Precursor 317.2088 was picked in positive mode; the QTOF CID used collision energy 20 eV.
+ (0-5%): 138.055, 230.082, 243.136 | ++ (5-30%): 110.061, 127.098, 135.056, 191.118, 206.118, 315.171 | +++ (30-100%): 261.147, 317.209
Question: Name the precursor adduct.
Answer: [M+H]+
Question: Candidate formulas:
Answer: C8H26ClFN10 (+0.2 ppm), C16H24N6O (+1.2 ppm), C10H26F2N6O3 (-6.1 ppm), C18H33ClS (+7.5 ppm); 17 CHNOPSFCl formulas within 10 ppm
Question: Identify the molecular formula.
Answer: C16H24N6O
Question: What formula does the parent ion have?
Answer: C16H25N6O+
Question: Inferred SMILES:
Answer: C(C)(C)c1nnc(NC(=O)c2cc(C3CC3)n(C(C)(C)C)n2)[nH]1
